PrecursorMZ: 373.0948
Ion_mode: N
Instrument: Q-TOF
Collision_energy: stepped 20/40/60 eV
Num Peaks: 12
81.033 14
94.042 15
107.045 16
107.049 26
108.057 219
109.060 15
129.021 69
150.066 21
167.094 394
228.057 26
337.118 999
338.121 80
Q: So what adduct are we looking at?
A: [M+Cl]-
Q: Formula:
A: C14H19ClN6O2
Q: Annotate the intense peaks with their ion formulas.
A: 337.118 C14H18ClN6O2-; 167.094 C7H11N4O-; 108.057 C5H6N3-
Q: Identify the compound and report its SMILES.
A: Cc1nn(CC(=O)NCC2CCC(c3ncn[nH]3)O2)c(C)c1Cl
